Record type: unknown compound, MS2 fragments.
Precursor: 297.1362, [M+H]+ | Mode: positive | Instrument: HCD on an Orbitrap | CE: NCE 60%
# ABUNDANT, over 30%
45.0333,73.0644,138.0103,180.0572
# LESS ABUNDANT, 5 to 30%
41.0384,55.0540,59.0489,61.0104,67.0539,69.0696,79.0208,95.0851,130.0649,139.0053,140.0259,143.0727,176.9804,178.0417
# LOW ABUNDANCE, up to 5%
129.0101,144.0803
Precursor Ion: C15H22ClN2O2+
Fragments: 180.0572 C10H11ClN+, 73.0644 C4H9O+, 45.0333 C2H5O+
Formula: C15H21ClN2O2
Rdbe: 6
Groups: amide, methoxy, aniline nitrogen, benzene ring, pyrrolidine, aryl chloride
Smiles: COCC(C)C(=O)NC1CCN(c2ccc(Cl)cc2)C1
